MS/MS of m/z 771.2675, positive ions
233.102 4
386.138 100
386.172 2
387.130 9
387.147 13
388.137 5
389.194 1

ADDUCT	[2M+H]+
FORMULA	C19H20ClN5O2
RDBE	12
INSTRUMENT	Bruker timsTOF Pro 2
COLLISION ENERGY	20 eV
CCS	275.6
